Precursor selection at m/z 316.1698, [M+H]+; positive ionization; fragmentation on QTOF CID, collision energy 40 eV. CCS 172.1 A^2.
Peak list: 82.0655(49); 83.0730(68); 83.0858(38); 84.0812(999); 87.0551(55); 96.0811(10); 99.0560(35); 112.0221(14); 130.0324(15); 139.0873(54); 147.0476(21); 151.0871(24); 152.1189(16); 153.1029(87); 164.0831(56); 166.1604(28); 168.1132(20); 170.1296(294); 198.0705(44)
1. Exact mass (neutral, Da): 315.1617
2. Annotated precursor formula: C14H26N3O3S+
3. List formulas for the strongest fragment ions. 170.1296 C8H16N3O+; 153.1029 C8H13N2O+; 87.0551 C3H7N2O+; 84.0812 C5H10N+; 83.0730 C5H9N+
4. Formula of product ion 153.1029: C8H13N2O+
5. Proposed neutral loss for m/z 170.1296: C6H10O2S
6. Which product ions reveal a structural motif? 84.0812 = tetrahydropyridinium (piperidine type)
7. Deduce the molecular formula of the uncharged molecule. C14H25N3O3S
8. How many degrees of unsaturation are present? 4
9. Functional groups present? sulfonamide; urea; piperidine
10. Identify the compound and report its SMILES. CC(CS(=O)(=O)N1CCCC(N2CCNC2=O)C1)C1CC1
